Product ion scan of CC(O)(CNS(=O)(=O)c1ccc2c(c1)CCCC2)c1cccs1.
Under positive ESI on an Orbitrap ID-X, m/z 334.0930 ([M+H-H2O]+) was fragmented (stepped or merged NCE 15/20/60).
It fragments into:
**>30%** 139.0447 [C7H9NS+]
**5-30%** 334.0934 [C17H20NO2S2+]	195.0474 [C10H11O2S+]	138.0369 [C7H8NS+]	124.0212 [C6H6NS+]	94.0647	91.0538 [C7H7+]
**<5%** 129.0695 [C10H9+]	116.0616 [C9H8+]	106.0647
